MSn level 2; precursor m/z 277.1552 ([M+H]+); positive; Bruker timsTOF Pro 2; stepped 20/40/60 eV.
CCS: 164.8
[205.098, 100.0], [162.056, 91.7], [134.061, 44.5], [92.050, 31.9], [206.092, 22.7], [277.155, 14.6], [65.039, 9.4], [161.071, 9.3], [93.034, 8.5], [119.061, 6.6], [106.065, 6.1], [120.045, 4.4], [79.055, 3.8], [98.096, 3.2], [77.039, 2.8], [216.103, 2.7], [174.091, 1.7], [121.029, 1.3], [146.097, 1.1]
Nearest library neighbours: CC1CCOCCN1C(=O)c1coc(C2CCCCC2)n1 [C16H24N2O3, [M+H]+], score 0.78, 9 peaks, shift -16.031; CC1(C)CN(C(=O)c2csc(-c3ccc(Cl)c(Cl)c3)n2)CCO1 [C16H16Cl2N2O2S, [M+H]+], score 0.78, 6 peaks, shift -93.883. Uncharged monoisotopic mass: 276.1474. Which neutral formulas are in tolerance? C15H20N2O3 (+1.9 ppm), C12H21FN2O4 (-2.2 ppm), C14H25ClO3 (-4.7 ppm), C8H17FN8O2 (+7.5 ppm), C15H20F4 (-7.9 ppm); 13 CHNOPSFCl formulas within 10 ppm. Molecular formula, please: C15H20N2O3. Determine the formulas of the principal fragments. 205.098 C11H13N2O2+, 162.056 C9H8NO2+, 161.071 C9H9N2O+, 134.061 C8H8NO+, 119.061 C7H7N2+, 93.034 C6H5O+, 92.050 C6H6N+, 65.039 C5H5+. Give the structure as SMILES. CC(=O)Nc1cccc(C(=O)N2CCOCC2(C)C)c1.
